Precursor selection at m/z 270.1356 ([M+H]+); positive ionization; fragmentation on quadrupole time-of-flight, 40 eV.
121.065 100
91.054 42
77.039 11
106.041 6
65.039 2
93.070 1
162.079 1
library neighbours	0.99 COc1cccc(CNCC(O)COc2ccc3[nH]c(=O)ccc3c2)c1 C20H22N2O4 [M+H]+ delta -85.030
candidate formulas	C14H15N5O (+2.5 ppm), C14H23NS2 (+4.2 ppm), C11H21F2NO2S (+8.2 ppm); 15 CHNOPSFCl formulas within 10 ppm
formula	C14H15N5O
fragments	121.065 C8H9O+; 91.054 C7H7+; 77.039 C6H5+
smiles	COc1cccc(CNc2ncnc3c2cnn3C)c1
name	N-[(3-methoxyphenyl)methyl]-1-methyl-1H-pyrazolo[3,4-d]pyrimidin-4-amine
